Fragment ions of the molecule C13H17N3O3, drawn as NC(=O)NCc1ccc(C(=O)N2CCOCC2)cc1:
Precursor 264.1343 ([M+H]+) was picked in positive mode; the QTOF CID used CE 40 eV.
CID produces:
MODERATE, 5–30 %: 118.0422	104.0503 [C7H6N+]. MAJOR, > 30 %: 177.0668 [C9H9N2O2+]	176.1075 [C11H14NO+]	160.0406 [C9H6NO2+]	132.0452 [C8H6NO+]	91.0552 [C7H7+]	89.0394 [C7H5+].
